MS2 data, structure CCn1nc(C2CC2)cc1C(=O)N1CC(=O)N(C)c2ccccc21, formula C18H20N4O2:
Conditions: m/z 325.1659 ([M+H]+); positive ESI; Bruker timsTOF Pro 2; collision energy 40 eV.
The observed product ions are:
	(135.0559 100) = C7H7N2O+
	(163.0873 53) = C9H11N2O+
	(161.0716 47) = C9H9N2O+
	(133.0768 15) = C8H9N2+
	(77.0389 11) = C6H5+
	(92.0499 2) = C6H6N+
Ion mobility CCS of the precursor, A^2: 179.2
